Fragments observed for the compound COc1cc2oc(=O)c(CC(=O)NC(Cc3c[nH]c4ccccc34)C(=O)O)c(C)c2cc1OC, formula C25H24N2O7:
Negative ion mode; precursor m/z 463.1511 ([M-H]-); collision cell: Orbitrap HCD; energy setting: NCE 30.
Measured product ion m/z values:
100.003 3 C3H2NO3-
116.050 9 C8H6N-
156.045 4
159.092 5 C10H11N2-
186.056 3 C11H8NO2-
203.082 100 C11H11N2O2-
218.058 5 C12H10O4-
229.061 5 C12H9N2O3-
239.082 12
275.081 3
389.115 4
404.139 4
